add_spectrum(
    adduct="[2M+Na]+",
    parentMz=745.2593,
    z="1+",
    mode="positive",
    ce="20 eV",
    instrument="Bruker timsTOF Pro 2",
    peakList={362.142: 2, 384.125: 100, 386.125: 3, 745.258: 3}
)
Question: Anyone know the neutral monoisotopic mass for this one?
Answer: 361.1348
Question: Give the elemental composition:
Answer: C19H23NO4S
Question: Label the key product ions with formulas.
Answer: 384.125 C19H23NNaO4S+
